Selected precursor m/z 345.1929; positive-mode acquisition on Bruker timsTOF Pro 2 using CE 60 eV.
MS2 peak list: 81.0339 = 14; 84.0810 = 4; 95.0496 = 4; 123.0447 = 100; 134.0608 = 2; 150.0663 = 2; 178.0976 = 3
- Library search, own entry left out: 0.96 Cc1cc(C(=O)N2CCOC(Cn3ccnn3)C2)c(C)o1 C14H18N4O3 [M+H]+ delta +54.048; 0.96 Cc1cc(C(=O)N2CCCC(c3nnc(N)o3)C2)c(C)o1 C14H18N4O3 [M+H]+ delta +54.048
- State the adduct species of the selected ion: [M+H]+
- Formula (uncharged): C18H24N4O3
- Annotate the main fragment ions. 123.0447 C7H7O2+, 84.0810 C5H10N+, 81.0339 C5H5O+
- Is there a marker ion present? 84.0810 = tetrahydropyridinium (piperidine type)
- Give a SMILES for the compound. CCOc1cc(N2CCC(NC(=O)c3cc(C)oc3C)CC2)ncn1
